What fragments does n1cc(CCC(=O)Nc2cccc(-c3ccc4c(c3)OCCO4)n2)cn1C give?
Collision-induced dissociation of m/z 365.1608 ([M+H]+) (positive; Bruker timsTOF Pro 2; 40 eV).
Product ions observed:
strong (>30%): 229.0981 [C13H13N2O2+]
medium (5-30%): 95.0611 [C5H7N2+] 173.0715 [C10H9N2O+] 201.0666 [C11H9N2O2+] 212.0712 [C13H10NO2+]
weak (<5%): 347.1512 [C20H19N4O2+]
Collision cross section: 190.3
